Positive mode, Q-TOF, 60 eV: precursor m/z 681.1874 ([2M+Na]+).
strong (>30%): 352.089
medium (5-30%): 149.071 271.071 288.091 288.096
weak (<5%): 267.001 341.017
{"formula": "C14H14F3N3O3", "precursor_ion": "C28H28F6N6NaO6+", "smiles": "CC(=O)NC(C)(C)c1noc(-c2cccc(OC(F)(F)F)c2)n1"}
